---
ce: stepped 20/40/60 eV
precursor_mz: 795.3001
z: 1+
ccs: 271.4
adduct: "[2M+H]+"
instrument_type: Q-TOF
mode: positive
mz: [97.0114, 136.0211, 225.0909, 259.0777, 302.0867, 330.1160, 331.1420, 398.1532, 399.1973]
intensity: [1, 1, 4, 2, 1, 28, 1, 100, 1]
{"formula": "C21H23N3O3S", "smiles": "COc1cc2c(cc1OC)C(c1cccs1)N(C(=O)CCn1ccnc1)CC2", "name": "1-[6,7-dimethoxy-1-(thiophen-2-yl)-1,2,3,4-tetrahydroisoquinolin-2-yl]-3-(1H-imidazol-1-yl)propan-1-one"}
